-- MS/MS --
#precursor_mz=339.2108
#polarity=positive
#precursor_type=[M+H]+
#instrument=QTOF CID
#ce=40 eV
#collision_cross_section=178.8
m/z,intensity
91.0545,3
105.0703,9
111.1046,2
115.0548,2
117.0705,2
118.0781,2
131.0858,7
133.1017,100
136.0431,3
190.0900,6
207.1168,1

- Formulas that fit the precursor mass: C18H30N2O2S (+2.1 ppm), C10H26N8O5 (+2.7 ppm), C17H32ClFO3 (+3.3 ppm), C16H29F3N2S (+9.4 ppm), C23H30S (-9.8 ppm); 30 CHNOPSFCl formulas within 10 ppm
- Which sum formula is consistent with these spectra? C18H30N2O2S
- Peak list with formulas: 133.1017 C10H13+, 131.0858 C10H11+, 105.0703 C8H9+
- Detected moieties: sulfone, secondary amine, tertiary amine, benzene ring, piperidine
- Connectivity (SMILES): Cc1ccc(C(C)NC2CCN(CCS(C)(=O)=O)CC2)c(C)c1
